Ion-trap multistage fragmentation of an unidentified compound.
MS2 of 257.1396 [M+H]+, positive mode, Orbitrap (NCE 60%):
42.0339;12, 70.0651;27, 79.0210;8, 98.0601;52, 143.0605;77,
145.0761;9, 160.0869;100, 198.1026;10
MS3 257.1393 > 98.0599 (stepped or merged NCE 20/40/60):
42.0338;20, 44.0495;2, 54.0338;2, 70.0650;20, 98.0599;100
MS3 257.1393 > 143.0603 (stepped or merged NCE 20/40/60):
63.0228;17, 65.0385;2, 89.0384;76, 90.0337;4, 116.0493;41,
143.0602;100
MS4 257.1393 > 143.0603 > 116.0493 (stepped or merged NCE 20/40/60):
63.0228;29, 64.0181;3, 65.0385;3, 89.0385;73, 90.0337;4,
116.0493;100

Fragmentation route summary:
C14H17N4O+ -(C9H9N3)-> C5H8NO+
C14H17N4O+ -(C5H10N2O)-> C9H7N2+ -(CHN)-> C8H6N+
- Elemental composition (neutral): C14H16N4O
- What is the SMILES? Cc1ccc2ncnc(NC3CC(=O)N(C)C3)c2c1
